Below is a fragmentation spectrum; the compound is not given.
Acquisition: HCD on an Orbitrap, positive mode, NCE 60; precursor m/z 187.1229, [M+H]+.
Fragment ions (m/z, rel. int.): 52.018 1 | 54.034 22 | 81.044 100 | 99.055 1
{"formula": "C12H14N2", "smiles": "Cc1cccc(Cc2cnc[nH]2)c1C", "name": "Detomidine"}
